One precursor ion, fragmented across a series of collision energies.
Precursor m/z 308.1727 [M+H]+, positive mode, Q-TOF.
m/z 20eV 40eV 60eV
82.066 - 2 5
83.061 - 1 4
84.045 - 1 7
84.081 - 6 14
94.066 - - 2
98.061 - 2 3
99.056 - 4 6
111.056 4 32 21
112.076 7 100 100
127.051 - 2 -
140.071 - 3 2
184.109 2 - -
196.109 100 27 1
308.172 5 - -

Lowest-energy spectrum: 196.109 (C9H14N3O2+) on top. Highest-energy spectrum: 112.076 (C6H10NO+) on top.
Q: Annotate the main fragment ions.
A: 196.109 C9H14N3O2+; 112.076 C6H10NO+; 111.056 C5H7N2O+; 84.081 C5H10N+
Q: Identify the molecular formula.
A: C14H21N5O3
Q: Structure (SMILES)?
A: Cc1nnc(C2CN(Cc3noc(C(C)C)n3)CC(C)O2)o1
